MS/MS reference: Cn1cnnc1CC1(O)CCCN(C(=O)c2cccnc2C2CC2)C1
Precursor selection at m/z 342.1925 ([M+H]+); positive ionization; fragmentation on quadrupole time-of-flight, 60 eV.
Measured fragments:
90.047 4 C7H6+
91.055 62
96.081 5 C6H10N+
98.072 4 C4H8N3+
117.058 100 C8H7N+
118.065 80 C8H8N+
145.053 5
146.060 63 C9H8NO+
